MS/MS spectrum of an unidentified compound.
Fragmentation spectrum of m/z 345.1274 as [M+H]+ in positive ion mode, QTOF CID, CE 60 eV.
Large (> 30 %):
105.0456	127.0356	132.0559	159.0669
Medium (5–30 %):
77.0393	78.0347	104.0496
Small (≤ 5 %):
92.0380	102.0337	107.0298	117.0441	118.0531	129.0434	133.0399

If [M+H]+ is correct, the neutral compound is 345.1274 - 1.0073 = 344.1201 Da.
Of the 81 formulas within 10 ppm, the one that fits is C16H14F2N6O (+1.2 ppm, RDBE 12).
Which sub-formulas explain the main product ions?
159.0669 C8H7N4+, loss of C8H8F2N2O
132.0559 C7H6N3+, loss of C9H9F2N3O
127.0356 C7H5F2+, loss of C9H10N6O
104.0496 C7H6N+, loss of C9H9F2N5O
Fragment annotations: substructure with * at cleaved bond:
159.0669 *Cc1cccnc1-n1cncn1
127.0356 *Cc1cc(F)ccc1F
Taken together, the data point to O=C(NCc1cc(F)ccc1F)NCc1cccnc1-n1cncn1 (C16H14F2N6O).
